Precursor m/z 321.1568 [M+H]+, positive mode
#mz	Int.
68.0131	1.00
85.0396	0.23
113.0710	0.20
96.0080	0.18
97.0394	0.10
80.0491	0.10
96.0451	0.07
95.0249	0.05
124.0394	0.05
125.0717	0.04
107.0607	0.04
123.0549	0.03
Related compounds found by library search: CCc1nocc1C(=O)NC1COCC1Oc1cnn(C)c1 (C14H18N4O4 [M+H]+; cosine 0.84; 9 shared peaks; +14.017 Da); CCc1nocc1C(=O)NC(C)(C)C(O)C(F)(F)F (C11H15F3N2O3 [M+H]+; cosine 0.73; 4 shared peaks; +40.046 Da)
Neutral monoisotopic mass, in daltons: 320.1485
Q: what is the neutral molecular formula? C15H20N4O4
Interpreted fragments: 113.0710 C5H9N2O+, 85.0396 C3H5N2O+, 68.0131 C3H2NO+
Compute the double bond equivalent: 8
Enter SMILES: CCc1nocc1C(=O)NC1COCC1Oc1cnn(CC)c1
MS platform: Bruker timsTOF Pro 2
Which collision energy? 60 eV
CCS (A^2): 176.1
